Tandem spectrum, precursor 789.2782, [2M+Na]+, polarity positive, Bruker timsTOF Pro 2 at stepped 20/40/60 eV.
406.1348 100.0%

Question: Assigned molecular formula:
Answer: C18H20F3N3O3
Question: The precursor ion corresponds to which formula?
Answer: C36H40F6N6NaO6+
